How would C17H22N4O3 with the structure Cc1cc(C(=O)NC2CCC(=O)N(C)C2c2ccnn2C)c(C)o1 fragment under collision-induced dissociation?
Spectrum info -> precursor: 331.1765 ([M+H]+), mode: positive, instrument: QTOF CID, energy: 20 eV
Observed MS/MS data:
major: 191.130,123.045. moderate: 331.177,300.135,282.125,192.114.
CCS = 183.5
